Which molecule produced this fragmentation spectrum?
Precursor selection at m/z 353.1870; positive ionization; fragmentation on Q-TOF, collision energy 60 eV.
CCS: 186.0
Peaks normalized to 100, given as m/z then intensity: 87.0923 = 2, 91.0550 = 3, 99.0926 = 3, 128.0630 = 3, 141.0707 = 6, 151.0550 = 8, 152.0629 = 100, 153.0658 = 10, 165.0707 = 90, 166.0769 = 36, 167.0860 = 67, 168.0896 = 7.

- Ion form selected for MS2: [M+H]+
- Assigned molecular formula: C21H24N2O3
- Name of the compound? 1-[4-(2,2-diphenylacetyl)piperazin-1-yl]-2-methoxyethan-1-one
- Propose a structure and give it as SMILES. COCC(=O)N1CCN(C(=O)C(c2ccccc2)c2ccccc2)CC1
